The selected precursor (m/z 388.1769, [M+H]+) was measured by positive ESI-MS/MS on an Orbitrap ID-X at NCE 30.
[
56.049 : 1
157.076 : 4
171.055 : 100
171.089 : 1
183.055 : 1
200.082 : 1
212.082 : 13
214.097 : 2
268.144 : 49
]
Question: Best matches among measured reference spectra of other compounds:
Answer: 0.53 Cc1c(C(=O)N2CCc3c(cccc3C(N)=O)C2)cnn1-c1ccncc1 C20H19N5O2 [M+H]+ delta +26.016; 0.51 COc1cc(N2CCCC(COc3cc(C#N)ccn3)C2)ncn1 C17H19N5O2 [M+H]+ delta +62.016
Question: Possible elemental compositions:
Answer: C22H21N5O2 (+0.3 ppm), C15H31Cl2N3O4 (+1.2 ppm), C10H24F2N9O3P (-3.0 ppm); 42 CHNOPSFCl formulas within 5 ppm
Question: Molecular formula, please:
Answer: C22H21N5O2
Question: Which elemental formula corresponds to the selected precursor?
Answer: C22H22N5O2+
Question: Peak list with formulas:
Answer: 268.144 C16H18N3O+, 212.082 C12H10N3O+, 171.055 C10H7N2O+
Question: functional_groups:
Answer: amide, nitrile, benzene ring, pyridine, piperidine, pyrazole
Question: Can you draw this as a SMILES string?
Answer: N#Cc1ccnc(OCC2CCCN(C(=O)c3cccc(-n4cccn4)c3)C2)c1
